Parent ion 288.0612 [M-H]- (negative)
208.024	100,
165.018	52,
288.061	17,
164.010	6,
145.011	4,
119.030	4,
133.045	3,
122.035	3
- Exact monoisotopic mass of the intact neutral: 289.0685
- Which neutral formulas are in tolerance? C14H12FN3OS (-0.1 ppm), C8H20ClN3O2S2 (-0.2 ppm), C7H16ClN3O7 (+2.8 ppm), C19H9F2N (-6.3 ppm), C19H12ClN (+9.2 ppm); 41 CHNOPSFCl formulas within 10 ppm
- So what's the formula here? C14H12FN3OS
- Fragmentation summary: 208.024 C10H7FNOS-; 165.018 C9H6FS-; 164.010 C9H5FS-; 145.011 C9H5S-
- Rings/DBs: 10
- Substructures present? amide; benzene ring; thiophene; imidazole; aryl fluoride
- Proposed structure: Cc1c(C(=O)NCc2ncc[nH]2)sc2cccc(F)c12
- Which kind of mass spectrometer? Bruker timsTOF Pro 2
- Which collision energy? stepped 20/40/60 eV
- CCS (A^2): 164.0
